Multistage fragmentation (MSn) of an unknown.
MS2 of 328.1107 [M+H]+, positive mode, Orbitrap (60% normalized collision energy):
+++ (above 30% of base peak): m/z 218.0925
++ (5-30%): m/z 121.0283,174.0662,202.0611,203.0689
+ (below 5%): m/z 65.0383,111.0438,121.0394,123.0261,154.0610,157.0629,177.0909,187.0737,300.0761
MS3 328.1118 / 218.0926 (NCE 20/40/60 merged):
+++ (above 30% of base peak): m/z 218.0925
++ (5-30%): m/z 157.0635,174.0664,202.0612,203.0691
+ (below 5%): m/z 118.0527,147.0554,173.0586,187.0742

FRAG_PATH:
C17H18N3O2S+, minus C6H6S gives C11H12N3O2+
Formula: C17H17N3O2S
Smiles: c12ccsc1CCN(c1ncnc3cc(OC)c(OC)cc13)C2
